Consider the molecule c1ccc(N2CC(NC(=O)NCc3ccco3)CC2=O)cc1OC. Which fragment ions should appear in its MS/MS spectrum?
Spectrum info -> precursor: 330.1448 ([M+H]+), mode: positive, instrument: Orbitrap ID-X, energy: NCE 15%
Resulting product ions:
peaks = {190.086: (1.00, "C11H12NO2+"), 330.144: (0.28, "C17H20N3O4+"), 81.033: (0.22, "C5H5O+"), 207.113: (0.11, "C11H15N2O2+"), 262.119: (0.10, "C13H16N3O3+"), 202.086: 0.06, 270.113: 0.04, 141.066: (0.03, "C6H9N2O2+"), 233.092: (0.03, "C12H13N2O3+")}
